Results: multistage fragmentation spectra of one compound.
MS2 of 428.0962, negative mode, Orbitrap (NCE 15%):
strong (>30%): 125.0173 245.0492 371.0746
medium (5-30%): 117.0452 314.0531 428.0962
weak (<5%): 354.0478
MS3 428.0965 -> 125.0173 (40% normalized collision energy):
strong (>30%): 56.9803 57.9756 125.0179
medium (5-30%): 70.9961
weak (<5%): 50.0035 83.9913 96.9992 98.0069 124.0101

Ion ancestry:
C18H18N7O2S2- -(C13H13N5O2S)-> C5H5N2S-
Adduct	[M-H]-
Formula	C18H19N7O2S2
Smiles	CNC(=O)NC(=O)CSc1nnc(CSc2ccc(C)nn2)n1-c1ccccc1
